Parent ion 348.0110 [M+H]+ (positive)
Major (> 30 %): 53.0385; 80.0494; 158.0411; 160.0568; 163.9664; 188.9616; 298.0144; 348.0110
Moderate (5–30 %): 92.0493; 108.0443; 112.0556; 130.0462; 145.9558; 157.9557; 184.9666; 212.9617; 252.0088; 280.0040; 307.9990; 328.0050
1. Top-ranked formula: C13H9Cl2F2N3O2
2. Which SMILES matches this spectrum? O=C(Nc1ncc(Cl)cc1Cl)c1oc(C2CC2)nc1C(F)F
3. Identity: 2-cyclopropyl-N-(3,5-dichloropyridin-2-yl)-4-(difluoromethyl)-1,3-oxazole-5-carboxamide
4. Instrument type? Orbitrap ID-X
5. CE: merged NCE 20/30/60
